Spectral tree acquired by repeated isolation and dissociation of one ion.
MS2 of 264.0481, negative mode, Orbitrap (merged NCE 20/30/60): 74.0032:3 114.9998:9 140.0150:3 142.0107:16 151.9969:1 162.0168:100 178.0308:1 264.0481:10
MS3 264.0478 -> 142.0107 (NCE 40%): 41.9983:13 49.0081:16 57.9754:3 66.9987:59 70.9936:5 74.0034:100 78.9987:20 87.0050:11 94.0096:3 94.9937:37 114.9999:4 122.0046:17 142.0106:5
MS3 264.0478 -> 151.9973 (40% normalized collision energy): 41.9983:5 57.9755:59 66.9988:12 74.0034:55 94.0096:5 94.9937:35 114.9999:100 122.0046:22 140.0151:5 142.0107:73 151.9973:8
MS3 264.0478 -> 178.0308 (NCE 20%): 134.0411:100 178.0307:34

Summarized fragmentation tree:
C10H9F3NO4- -(C4H7FO3)-> C6H2F2NO-
C10H9F3NO4- -(CH4F2O2)-> C9H5FNO2-
1. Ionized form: [M-H]-
2. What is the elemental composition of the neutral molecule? C10H10F3NO4
3. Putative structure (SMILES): CC(O)(Cn1cc(C(F)(F)F)ccc1=O)C(=O)O
